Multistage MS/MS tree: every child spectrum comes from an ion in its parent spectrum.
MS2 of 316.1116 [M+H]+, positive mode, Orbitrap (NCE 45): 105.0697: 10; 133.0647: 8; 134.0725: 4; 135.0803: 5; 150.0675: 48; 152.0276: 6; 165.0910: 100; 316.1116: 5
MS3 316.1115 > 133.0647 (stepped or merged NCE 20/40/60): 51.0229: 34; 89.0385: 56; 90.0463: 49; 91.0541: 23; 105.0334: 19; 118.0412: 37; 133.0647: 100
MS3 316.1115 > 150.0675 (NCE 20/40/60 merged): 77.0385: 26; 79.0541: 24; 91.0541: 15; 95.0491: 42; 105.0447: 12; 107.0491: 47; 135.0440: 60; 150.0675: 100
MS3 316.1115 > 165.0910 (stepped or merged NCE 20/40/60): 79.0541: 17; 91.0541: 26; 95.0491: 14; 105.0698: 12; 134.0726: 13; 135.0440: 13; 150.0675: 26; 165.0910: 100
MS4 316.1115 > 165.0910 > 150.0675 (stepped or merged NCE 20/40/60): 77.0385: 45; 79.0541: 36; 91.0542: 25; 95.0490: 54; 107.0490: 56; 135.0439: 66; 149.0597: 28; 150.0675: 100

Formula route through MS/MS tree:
C16H18N3O2S+ -(C7H9N3OS)-> C9H9O+
C16H18N3O2S+ -(C7H8N3S)-> C9H10O2+
C16H18N3O2S+ -(C6H5N3S)-> C10H13O2+ -(CH3)-> C9H10O2+
1. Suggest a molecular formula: C16H17N3O2S
2. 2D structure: COc1ccc(CCNc2ncnc3sccc23)cc1OC
